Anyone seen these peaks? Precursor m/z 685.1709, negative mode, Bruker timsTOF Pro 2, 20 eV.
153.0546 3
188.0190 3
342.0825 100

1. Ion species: [2M-H]-
2. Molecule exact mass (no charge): 343.0890
3. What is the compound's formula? C15H18FNO5S
4. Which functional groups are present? carboxylic acid, amide, sulfone, benzene ring, aryl fluoride
5. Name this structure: 1-{[(2-fluoro-5-methanesulfonylphenyl)carbamoyl]methyl}cyclopentane-1-carboxylic acid
6. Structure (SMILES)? CS(=O)(=O)c1ccc(F)c(NC(=O)CC2(C(=O)O)CCCC2)c1
